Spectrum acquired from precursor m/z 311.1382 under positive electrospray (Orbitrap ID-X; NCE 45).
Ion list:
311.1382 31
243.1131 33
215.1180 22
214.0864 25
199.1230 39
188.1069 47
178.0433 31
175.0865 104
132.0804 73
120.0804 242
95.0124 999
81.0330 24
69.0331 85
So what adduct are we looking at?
[M+H]+
Q: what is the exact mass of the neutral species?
310.1317
So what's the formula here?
C18H18N2O3
Canonical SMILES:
O=C(Nc1ccc2c(c1)CN(C(=O)c1ccco1)CC2)C1CC1
